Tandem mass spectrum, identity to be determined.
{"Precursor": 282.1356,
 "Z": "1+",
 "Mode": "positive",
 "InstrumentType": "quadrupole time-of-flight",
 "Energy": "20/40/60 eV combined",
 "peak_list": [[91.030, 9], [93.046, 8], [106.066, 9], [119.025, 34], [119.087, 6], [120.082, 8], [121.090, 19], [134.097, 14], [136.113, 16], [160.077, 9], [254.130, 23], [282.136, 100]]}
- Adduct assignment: [M+H]+
- Neutral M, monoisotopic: 281.1277
- What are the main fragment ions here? 136.113 C9H14N+; 134.097 C9H12N+; 121.090 C8H11N+
- Based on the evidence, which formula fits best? C15H15N5O
- Give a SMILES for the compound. c1(C)cc(C)cc(C)c1NC(=O)c1cnc2[nH]nnc2c1
- What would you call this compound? N-(2,4,6-trimethylphenyl)-3H-[1,2,3]triazolo[4,5-b]pyridine-6-carboxamide
